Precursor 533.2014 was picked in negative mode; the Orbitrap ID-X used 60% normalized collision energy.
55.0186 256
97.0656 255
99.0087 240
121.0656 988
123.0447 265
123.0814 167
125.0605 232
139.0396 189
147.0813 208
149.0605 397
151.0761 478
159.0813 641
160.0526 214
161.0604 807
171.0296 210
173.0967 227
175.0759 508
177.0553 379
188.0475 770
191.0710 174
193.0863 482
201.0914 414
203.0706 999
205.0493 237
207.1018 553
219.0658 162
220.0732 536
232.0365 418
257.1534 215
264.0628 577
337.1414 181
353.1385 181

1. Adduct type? [M+HCOO]-
2. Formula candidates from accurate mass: C21H41ClO6S2 (-0.2 ppm), C16H33ClF4N4O6 (+1.5 ppm), C22H36F4O3S2 (-2.1 ppm), C26H32O9 (-2.9 ppm), C17H29ClN10O5 (+4.3 ppm); 139 CHNOPSFCl formulas within 5 ppm
3. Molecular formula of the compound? C26H32O9
4. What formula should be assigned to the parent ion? C27H33O11-
5. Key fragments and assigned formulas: 203.0706 C12H11O3-, 161.0604 C10H9O2-, 121.0656 C8H9O-
